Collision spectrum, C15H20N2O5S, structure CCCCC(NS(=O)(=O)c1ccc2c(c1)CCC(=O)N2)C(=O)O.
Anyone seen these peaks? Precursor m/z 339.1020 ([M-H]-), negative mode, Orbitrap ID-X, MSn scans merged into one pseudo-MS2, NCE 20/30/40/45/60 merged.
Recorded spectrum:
41.0031, 128 (C2HO-); 41.9984, 124 (CNO-); 61.9705, 130 (NOS-); 78.9733, 134 (HNO2S-)
79.9812, 193 (H2NO2S-); 116.0507, 187 (C8H6N-); 144.0454, 1000 (C9H6NO-); 146.0611, 968 (C9H8NO-)
161.0721, 605; 210.0225, 271 (C9H8NO3S-); 225.0337, 779 (C9H9N2O3S-); 339.1007, 111 (C15H19N2O5S-)
